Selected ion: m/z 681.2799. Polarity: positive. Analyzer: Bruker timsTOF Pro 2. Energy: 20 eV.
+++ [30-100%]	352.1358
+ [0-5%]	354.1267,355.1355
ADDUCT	[2M+Na]+
FORMULA	C16H24FNO3S
